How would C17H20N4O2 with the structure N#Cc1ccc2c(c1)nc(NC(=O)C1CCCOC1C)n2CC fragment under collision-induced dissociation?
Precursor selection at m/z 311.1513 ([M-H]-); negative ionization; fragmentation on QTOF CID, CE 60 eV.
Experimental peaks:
mz,intensity,formula
156.044,96,
157.052,999,C8H5N4-
183.031,112,C9H3N4O-
CCS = 178.5
